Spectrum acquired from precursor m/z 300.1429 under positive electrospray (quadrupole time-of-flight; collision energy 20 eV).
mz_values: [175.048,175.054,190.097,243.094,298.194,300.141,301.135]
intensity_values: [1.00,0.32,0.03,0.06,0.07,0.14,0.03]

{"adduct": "[M+Na]+", "neutral_mass": "277.1539", "formula": "C13H19N5O2", "smiles": "CCc1nc(CC)n(CCC(=O)Nc2cc(C)on2)n1"}
